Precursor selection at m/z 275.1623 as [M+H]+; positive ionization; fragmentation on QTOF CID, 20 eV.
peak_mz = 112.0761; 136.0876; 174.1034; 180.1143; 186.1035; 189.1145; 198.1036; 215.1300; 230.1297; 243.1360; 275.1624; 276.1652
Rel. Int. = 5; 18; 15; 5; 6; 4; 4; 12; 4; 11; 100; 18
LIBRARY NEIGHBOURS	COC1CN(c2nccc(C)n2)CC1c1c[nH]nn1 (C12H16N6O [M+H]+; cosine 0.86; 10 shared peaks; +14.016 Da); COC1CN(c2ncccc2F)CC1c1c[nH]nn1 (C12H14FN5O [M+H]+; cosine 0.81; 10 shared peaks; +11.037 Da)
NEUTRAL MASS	274.1542
CANDIDATE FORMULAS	C10H19FN6O2 (-1.2 ppm), C15H21F3O (+2.1 ppm), C13H18N6O (+3.0 ppm), C12H23ClN4O (-3.7 ppm), C18H20F2 (+6.3 ppm); 14 CHNOPSFCl formulas within 10 ppm
FORMULA	C13H18N6O
SMILES	COC1CN(c2ncc(C)c(C)n2)CC1c1c[nH]nn1
